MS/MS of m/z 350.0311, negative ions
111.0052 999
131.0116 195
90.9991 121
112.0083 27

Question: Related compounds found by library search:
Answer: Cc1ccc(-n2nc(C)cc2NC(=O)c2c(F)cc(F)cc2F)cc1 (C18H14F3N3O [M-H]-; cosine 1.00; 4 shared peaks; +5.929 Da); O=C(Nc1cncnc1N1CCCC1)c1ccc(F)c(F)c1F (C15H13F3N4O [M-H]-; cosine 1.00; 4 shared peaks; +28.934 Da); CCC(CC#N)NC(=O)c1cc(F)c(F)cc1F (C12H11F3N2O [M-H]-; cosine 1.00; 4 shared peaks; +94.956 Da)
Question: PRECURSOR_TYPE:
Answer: [M-H]-
Question: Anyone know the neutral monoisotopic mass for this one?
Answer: 351.0386
Question: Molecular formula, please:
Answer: C16H9ClF3N3O
Question: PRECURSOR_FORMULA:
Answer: C16H8ClF3N3O-
Question: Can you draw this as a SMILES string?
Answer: O=C(Nc1ccnn1-c1ccc(Cl)cc1)c1c(F)cc(F)cc1F
Question: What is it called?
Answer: N-[1-(4-chlorophenyl)-1H-pyrazol-5-yl]-2,4,6-trifluorobenzamide
Question: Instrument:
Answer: Bruker timsTOF Pro 2
Question: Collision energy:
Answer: 60 eV
Question: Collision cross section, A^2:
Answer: 173.4
